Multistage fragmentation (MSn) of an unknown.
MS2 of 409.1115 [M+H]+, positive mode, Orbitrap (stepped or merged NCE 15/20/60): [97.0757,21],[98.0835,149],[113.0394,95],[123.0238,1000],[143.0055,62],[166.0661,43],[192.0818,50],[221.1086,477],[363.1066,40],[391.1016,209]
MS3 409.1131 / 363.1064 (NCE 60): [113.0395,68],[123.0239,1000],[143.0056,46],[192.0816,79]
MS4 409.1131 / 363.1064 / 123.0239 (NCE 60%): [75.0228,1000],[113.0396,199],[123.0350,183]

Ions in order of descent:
C20H20ClF2N2O3+, minus CH2O2 gives C19H18ClF2N2O+, minus C12H14ClFN2 gives C7H4FO+
Q: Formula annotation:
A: C20H19ClF2N2O3
Q: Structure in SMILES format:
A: O=C(c1ccc(F)cc1)N1CCCN(C(=O)C(O)c2ccc(Cl)cc2F)CC1
